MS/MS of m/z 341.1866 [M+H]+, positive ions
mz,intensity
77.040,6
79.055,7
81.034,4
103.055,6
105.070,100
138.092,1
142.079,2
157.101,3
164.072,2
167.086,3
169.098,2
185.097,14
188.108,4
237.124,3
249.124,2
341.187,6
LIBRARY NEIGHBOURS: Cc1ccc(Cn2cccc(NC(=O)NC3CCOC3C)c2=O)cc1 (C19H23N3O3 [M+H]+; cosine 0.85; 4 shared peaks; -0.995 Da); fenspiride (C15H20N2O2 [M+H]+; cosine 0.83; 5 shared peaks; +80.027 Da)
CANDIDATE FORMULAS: C20H24N2O3 (+1.9 ppm), C17H28ClF3O (+3.7 ppm), C18H21FN6 (-5.4 ppm), C12H29ClN6OS (-5.5 ppm), C15H30F2N2S2 (-7.4 ppm); 41 CHNOPSFCl formulas within 10 ppm
FORMULA: C20H24N2O3
FRAGMENTS: 188.108 C12H14NO+; 105.070 C8H9+; 103.055 C8H7+; 79.055 C6H7+; 77.040 C6H5+
RDBE: 10
SMILES: CCN(Cc1ccoc1)C(=O)C1CCC(=O)N1Cc1ccc(C)cc1
INSTRUMENT: Bruker timsTOF Pro 2
COLLISION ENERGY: stepped 20/40/60 eV
CCS: 180.8
